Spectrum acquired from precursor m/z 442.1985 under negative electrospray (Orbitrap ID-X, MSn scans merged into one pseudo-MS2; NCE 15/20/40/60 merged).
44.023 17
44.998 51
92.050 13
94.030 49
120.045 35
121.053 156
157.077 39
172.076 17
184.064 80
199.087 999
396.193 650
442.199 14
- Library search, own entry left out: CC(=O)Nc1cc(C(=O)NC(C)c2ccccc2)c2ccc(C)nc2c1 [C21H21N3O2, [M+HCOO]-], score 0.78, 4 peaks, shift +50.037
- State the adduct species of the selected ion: [M+HCOO]-
- Formula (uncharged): C22H27N3O4
- Losses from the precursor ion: CH2O2 (formic acid from the adduct) to 396.193
- Structure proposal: Cc1cc(Oc2ccncc2)ccc1NC(=O)NCC12CCC(CO)(CC1)OC2
